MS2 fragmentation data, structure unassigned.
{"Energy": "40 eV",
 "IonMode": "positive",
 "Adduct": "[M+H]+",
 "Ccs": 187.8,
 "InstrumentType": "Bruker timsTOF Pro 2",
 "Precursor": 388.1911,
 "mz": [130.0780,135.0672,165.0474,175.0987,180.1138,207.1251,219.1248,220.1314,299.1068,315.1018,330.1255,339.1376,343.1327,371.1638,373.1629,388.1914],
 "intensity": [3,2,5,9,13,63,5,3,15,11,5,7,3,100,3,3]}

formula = C20H26ClN5O
smiles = COC1CC(CN)N(c2cc(NCC3(c4cccc(Cl)c4)CC3)ncn2)C1
